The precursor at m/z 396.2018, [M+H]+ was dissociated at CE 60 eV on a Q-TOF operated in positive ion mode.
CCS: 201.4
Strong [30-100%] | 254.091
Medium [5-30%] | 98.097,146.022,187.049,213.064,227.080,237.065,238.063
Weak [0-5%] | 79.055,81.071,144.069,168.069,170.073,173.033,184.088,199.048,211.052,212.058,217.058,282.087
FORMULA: C19H24F3N5O
SMILES: Cc1nn(-c2ccc(C(F)(F)F)cn2)c(C)c1CC(=O)N1CCCCC1CN
